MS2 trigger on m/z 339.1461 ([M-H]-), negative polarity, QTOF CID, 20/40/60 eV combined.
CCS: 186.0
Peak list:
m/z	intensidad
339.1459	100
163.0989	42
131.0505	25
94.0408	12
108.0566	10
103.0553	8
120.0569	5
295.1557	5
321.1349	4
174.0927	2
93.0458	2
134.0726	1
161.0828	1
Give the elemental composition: C18H20N4O3
What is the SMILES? O=C(O)c1ccccc1CCC(=O)N1CCN(c2ncccn2)CC1
